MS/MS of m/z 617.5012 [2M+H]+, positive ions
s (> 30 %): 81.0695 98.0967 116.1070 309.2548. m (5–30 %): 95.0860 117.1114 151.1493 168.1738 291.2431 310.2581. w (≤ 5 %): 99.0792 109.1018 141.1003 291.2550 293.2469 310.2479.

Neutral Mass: 308.2464
Formula: C18H32N2O2
Fragments: 309.2548 C18H33N2O2+; 116.1070 C6H14NO+; 98.0967 C6H12N+
Smiles: O=C(NCCC1CC(O)C1)NC1CCC2(CCCCC2)CC1
Instrument: Bruker timsTOF Pro 2
Collision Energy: 60 eV
Ccs: 273.5
